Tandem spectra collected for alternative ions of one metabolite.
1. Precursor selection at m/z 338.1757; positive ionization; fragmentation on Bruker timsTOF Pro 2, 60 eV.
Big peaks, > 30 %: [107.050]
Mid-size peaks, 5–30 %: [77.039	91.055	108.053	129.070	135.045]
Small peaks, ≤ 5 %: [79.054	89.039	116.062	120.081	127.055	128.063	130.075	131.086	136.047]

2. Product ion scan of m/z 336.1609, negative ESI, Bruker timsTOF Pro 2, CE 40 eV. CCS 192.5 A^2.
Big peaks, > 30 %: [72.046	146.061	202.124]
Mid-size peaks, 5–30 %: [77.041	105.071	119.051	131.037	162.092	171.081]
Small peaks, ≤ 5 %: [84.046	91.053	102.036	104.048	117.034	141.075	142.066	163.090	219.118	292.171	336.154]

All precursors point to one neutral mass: 337.1684 from 338.1757 as [M+H]+; 337.1682 from 336.1609 as [M-H]-.
Question: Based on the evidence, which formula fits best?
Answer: C21H23NO3
Question: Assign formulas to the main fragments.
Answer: from the [M-H]- precursor, 202.124 C13H16NO-; 162.092 C10H12NO-; 146.061 C9H8NO-; 105.071 C8H9-; 72.046 C3H6NO-
Question: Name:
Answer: 4-{[N-methyl-2-(1,2,3,4-tetrahydronaphthalen-2-yl)acetamido]methyl}benzoic acid
Question: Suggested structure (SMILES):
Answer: c1cc(C(=O)O)ccc1CN(C)C(=O)CC1CCc2ccccc2C1
